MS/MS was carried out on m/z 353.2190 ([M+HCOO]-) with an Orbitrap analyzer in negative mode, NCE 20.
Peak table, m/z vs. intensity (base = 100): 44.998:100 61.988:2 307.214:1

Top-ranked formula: C16H28N4O2
How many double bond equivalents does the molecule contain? 5
Top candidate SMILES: CCCCn1ncc(NC(=O)NCC2CCOC(C)C2)c1C
